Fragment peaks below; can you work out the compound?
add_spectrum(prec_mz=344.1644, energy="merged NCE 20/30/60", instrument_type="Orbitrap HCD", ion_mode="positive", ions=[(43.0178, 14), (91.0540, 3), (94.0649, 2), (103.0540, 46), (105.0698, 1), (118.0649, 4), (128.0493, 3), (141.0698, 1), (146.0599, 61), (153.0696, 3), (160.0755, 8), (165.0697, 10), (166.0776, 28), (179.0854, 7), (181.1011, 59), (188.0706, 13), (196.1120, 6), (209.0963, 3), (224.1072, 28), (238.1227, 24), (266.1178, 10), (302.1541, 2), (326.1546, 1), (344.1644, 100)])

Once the [M+H]+ adduct is accounted for, M = 344.1644 - 1.0073 = 343.1571 Da.
The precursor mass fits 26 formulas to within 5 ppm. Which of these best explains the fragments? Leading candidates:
C23H21NO2 -0.3 ppm, 100%
C13H19F2N7O2 +0.9 ppm, 96%
C20H22FNO3 -3.6 ppm, 100%
C16H18FN7O +4.2 ppm, 93%
Result: C23H21NO2 (-0.3 ppm, RDBE 14). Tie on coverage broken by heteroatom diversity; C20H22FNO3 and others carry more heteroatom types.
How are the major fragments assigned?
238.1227 C16H16NO+, loss of C7H6O
224.1072 C15H14NO+, loss of C8H8O
188.0706 C11H10NO2+, loss of C12H12
181.1011 C14H13+, loss of C9H9NO2
166.0776 C13H10+, loss of C10H12NO2
165.0697 C13H9+, loss of C10H13NO2
146.0599 C9H8NO+, loss of C14H14O
103.0540 C8H7+, loss of C15H15NO2
43.0178 C2H3O+, loss of C21H19NO
Fragments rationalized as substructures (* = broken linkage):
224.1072 *NC(=O)C(C)(c1ccccc1)c1ccccc1
188.0706 *C(*)(C)C(=O)Nc1cccc(C(C)=O)c1
181.1011 *C(C)(c1ccccc1)c1ccccc1
166.0776 *C(*)(c1ccccc1)c1ccccc1
The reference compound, CC(=O)c1cccc(NC(=O)C(C)(c2ccccc2)c2ccccc2)c1, has the formula C23H21NO2.
